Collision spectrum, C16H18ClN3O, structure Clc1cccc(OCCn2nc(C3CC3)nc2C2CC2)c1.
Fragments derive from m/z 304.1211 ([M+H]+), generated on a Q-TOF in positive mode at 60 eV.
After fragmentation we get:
{75.0242, 160}
{78.0353, 122}
{81.0460, 159}
{91.0555, 901}
{95.0623, 174}
{102.0471, 97}
{111.0008, 520}
{120.0575, 280}
{122.0721, 239}
{123.0797, 157}
{134.0722, 437}
{148.0879, 703}
{150.1037, 310}
{160.0880, 239}
{162.1033, 999}
{176.1189, 361}
CCS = 170.7
